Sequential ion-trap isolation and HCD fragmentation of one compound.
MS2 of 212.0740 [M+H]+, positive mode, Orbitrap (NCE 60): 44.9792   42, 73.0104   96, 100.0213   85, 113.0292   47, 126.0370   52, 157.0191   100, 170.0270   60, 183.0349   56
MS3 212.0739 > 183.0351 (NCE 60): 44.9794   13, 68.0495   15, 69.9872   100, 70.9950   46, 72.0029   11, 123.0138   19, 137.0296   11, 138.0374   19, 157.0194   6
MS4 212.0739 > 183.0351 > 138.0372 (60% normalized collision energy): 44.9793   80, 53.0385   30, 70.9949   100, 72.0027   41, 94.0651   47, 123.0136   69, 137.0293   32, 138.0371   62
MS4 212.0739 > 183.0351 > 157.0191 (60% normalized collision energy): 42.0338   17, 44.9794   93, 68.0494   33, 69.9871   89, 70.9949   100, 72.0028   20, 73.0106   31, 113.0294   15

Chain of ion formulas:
C10H14NO2S+ -(C2H5)-> C8H9NO2S+ -(CHO2)-> C7H8NS+
C10H14NO2S+ -(C2H5)-> C8H9NO2S+ -(C2H2)-> C6H7NO2S+
Molecular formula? C10H13NO2S
Can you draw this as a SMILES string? c1(C)nc(C2CCCC2)sc1C(=O)O
